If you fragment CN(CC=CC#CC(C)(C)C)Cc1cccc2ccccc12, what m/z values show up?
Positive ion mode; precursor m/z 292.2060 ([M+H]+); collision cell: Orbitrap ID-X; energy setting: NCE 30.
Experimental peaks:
[91.0544, 2],
[93.0701, 12],
[105.0702, 2],
[141.0703, 100]
